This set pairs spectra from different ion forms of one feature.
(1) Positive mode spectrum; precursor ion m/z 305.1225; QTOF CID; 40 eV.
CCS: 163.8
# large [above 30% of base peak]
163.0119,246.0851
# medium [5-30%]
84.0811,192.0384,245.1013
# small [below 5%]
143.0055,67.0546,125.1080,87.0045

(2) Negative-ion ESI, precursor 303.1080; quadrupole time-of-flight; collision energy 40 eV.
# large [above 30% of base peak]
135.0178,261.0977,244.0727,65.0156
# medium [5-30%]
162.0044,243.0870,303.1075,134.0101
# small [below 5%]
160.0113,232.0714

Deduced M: 304.1152 from 305.1225 as [M+H]+; 304.1153 from 303.1080 as [M-H]-.
formula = C12H15F3N4O2
fragments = from the [M+H]+ precursor, 246.0851 C10H11F3N3O+, 245.1013 C10H12F3N4+, 192.0384 C6H5F3N3O+, 163.0119 C5H2F3N2O+, 84.0811 C5H10N+
smiles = CC(=O)NCC1CCCN1C(=O)c1cc(C(F)(F)F)n[nH]1
